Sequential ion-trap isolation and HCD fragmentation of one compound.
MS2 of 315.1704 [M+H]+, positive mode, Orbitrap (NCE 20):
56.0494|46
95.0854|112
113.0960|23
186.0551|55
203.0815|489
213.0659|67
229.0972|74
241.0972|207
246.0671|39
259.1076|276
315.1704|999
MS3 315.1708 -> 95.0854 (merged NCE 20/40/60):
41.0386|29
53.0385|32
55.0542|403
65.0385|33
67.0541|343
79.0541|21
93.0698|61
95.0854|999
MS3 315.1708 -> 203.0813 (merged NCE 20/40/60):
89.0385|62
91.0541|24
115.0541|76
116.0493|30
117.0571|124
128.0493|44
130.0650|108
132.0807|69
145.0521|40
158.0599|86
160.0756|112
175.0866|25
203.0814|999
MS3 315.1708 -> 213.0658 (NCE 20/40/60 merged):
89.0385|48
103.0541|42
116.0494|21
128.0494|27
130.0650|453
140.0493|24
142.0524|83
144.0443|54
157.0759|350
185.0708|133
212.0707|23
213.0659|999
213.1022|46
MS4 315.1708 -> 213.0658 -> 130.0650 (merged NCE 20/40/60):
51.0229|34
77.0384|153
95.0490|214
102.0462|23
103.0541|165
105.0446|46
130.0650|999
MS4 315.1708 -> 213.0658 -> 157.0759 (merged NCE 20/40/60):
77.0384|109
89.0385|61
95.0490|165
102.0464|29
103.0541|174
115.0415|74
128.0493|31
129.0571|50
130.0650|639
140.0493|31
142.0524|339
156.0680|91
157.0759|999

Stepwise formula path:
C18H23N2O3+ -(C11H12N2O3)-> C7H11+
C18H23N2O3+ -(C7H12O)-> C11H11N2O2+
C18H23N2O3+ -(C6H14O)-> C12H9N2O2+ -(C3HNO2)-> C9H8N+
C18H23N2O3+ -(C6H14O)-> C12H9N2O2+ -(C2O2)-> C10H9N2+
Which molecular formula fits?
C18H22N2O3
Propose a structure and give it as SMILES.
Cn1c(=O)cc(C(=O)NC2CCOC(C)(C)C2)c2ccccc21
